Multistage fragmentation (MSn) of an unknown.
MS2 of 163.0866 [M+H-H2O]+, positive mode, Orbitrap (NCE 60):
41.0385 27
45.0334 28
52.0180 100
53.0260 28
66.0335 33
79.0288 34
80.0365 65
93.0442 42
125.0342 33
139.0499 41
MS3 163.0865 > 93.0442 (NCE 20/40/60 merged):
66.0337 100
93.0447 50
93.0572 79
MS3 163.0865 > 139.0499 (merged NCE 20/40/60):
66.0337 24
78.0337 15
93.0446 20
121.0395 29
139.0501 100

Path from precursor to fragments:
C9H11N2O+ -(C4H6O)-> C5H5N2+
Formula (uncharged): C9H12N2O2
Connectivity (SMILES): CC1CCc2nc(C(=O)O)cn2C1
